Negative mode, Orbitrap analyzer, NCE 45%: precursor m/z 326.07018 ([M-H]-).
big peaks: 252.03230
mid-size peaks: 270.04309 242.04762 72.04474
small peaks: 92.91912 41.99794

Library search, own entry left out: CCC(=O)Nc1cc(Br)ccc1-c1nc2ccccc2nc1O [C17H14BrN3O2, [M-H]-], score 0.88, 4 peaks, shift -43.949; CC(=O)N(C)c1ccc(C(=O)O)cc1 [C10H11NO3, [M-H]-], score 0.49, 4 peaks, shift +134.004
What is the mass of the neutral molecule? 327.0775
Formulas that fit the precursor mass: C17H14ClN3O2 (0.0 ppm), C14H17NO6S (-0.6 ppm), C9H16Cl2FN7O (-0.9 ppm), C11H15F2NO8 (+2.7 ppm), C12H17ClF3N3S (-2.8 ppm); 33 CHNOPSFCl formulas within 5 ppm
Which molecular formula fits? C17H14ClN3O2
Annotated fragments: 270.04309 C14H9ClN3O-; 252.03230 C14H7ClN3-; 41.99794 CNO-
Groups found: amide; benzene ring; aryl chloride
2D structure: Clc1ccc2[nH]c(=O)c(-c3ccccc3NC(=O)CC)nc2c1
